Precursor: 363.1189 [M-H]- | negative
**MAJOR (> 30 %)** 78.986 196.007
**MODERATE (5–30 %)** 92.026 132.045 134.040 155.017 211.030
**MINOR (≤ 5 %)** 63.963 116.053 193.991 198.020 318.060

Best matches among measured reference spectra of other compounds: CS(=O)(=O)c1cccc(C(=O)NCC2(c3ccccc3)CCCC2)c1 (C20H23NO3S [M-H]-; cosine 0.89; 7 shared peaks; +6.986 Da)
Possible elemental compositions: C18H21FN2O3S (+1.3 ppm), C11H25ClN2O9 (+3.6 ppm), C11H26Cl2N4O5 (-5.1 ppm), C12H21ClF4N4O2 (-7.5 ppm); 113 CHNOPSFCl formulas within 10 ppm
Neutral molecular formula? C18H21FN2O3S
Which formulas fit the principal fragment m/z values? 196.007 C8H6NO3S-; 155.017 C7H7O2S-; 134.040 C8H5FN-; 132.045 C8H6NO-; 78.986 CH3O2S-
What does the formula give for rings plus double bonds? 9
Which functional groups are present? amide, sulfone, tertiary amine, benzene ring, aryl fluoride
What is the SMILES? CN(C)C(CNC(=O)c1cccc(S(C)(=O)=O)c1)c1cccc(F)c1
Which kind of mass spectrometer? Bruker timsTOF Pro 2
Energy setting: 40 eV
CCS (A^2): 190.4
